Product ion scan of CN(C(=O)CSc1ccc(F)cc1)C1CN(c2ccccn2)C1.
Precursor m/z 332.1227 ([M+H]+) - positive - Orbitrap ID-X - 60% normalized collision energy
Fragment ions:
(56.0495, 8%) (C3H6N+);(69.0573, 5%) (C4H7N+);(70.0651, 5%) (C4H8N+);(96.0444, 11%) (C5H6NO+);(106.0652, 4%) (C7H8N+);(107.0604, 12%) (C6H7N2+);(111.0679, 5%) (C6H9NO+);(119.0604, 19%) (C7H7N2+);
(121.0761, 6%) (C7H9N2+);(131.0604, 10%) (C8H7N2+);(132.0683, 12%) (C8H8N2+);(133.0761, 100%) (C8H9N2+);(134.0600, 6%);(141.0170, 8%) (C7H6FS+);(147.0918, 8%) (C9H11N2+);(148.0870, 12%) (C8H10N3+);
(151.0867, 5%);(162.1027, 6%) (C9H12N3+);(174.1028, 41%) (C10H12N3+);(204.1134, 11%) (C11H14N3O+)
